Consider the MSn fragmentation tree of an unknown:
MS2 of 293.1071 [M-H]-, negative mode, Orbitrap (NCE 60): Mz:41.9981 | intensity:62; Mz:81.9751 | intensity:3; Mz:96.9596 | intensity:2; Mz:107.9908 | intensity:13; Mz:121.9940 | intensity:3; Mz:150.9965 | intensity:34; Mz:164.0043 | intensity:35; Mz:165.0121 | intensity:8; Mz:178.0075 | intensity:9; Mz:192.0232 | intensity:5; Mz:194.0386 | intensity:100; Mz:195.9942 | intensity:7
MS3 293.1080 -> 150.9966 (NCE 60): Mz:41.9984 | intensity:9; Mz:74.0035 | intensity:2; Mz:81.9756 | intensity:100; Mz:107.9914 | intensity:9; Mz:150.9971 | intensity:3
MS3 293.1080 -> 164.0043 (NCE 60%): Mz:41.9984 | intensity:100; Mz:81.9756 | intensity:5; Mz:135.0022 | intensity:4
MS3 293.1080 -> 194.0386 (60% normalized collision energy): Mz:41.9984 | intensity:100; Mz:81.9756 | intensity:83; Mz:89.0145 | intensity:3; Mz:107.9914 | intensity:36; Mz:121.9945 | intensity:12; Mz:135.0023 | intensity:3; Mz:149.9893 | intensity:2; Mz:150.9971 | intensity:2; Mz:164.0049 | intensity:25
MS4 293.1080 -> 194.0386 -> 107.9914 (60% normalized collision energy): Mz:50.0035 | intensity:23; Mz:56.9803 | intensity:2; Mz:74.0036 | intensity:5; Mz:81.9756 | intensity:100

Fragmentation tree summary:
C13H17N4O2S- -(C7H14N2O)-> C6H3N2OS-
C13H17N4O2S- -(C6H13N2O)-> C7H4N2OS-
C13H17N4O2S- -(C5H9NO)-> C8H8N3OS-
FORMULA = C13H18N4O2S
SMILES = CCCC(N)C(=O)N(C)Cc1nc(=O)c2sccc2[nH]1
